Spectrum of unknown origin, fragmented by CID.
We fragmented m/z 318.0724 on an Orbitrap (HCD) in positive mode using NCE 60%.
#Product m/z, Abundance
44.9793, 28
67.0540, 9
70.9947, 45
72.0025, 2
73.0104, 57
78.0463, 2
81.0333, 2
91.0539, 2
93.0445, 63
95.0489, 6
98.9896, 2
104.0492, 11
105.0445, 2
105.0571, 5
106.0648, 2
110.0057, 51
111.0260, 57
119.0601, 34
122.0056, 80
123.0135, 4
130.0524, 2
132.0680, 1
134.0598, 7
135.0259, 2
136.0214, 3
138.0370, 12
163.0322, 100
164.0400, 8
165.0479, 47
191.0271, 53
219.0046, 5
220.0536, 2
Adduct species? [M+H]+
Proposed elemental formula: C15H15N3OS2
Best-matching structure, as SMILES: c1cccn1-c1nc(C)c(C(=O)NCCc2ccsc2)s1
